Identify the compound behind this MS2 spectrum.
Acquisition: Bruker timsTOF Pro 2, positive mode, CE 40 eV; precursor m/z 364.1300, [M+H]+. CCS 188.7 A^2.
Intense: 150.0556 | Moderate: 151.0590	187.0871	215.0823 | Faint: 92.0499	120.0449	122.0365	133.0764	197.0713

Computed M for [M+H]+: 364.1300 - 1.0073 = 363.1227
Against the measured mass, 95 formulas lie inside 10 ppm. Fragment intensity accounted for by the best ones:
C13H17N9O2S +0.4 ppm, 100%
C17H18FN3O5 -0.9 ppm, 100%
C20H17N3O4 +2.3 ppm, 100%
Tie-break: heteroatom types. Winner C20H17N3O4 (+2.3 ppm, RDBE 14); runner-up C13H17N9O2S needs more element kinds.
Fragment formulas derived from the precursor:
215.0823 C12H11N2O2+, loss of C8H7NO2
187.0871 C11H11N2O+, loss of C9H7NO3
150.0556 C8H8NO2+, loss of C12H10N2O2
133.0764 C8H9N2+, loss of C12H9NO4
120.0449 C7H6NO+, loss of C13H12N2O3
The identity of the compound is O=C(Nc1cccc2[nH]ccc12)C1CC(=O)N(c2ccc3c(c2)OCO3)C1, formula C20H17N3O4.
